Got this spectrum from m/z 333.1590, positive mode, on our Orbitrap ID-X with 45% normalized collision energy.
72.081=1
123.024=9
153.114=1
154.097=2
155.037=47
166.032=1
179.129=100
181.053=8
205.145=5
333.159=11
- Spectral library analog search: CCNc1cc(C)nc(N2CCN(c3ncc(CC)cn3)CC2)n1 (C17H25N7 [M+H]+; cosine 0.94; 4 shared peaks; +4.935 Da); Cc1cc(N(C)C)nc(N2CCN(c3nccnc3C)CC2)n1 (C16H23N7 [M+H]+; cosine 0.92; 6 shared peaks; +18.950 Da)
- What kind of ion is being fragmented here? [M+H]+
- Which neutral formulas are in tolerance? C16H21ClN6 (+0.3 ppm), C13H21F5N2O2 (-1.8 ppm), C21H20N2O2 (-2.3 ppm), C14H25FN4S2 (+3.8 ppm); 24 CHNOPSFCl formulas within 5 ppm
- From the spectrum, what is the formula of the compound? C16H21ClN6
- rdbe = 9
- SMILES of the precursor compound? Cc1cc(N(C)C)nc(N2CCN(c3ccc(Cl)cn3)CC2)n1
